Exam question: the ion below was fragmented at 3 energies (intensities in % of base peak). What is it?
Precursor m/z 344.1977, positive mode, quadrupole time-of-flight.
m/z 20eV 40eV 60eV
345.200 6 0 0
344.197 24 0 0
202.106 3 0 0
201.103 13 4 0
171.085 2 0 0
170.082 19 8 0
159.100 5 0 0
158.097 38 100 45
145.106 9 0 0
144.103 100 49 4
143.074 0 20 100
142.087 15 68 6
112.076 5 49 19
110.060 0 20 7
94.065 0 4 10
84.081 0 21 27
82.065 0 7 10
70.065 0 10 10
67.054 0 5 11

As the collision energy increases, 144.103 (C7H14NO2+) gives way to 143.074 (C10H9N+) as the dominant ion.
{"adduct": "[M+H]+", "fragments": "201.103 C12H13N2O+, 170.082 C8H12NO3+, 158.097 C11H12N+, 144.103 C7H14NO2+, 143.074 C10H9N+, 142.087 C7H12NO2+, 112.076 C6H10NO+, 110.060 C6H8NO+", "formula": "C19H25N3O3", "smiles": "C1CN(C(=O)NCCc2c[nH]c3c(C)cccc23)CCC1C(=O)OC", "name": "methyl 1-{[2-(7-methyl-1H-indol-3-yl)ethyl]carbamoyl}piperidine-4-carboxylate"}
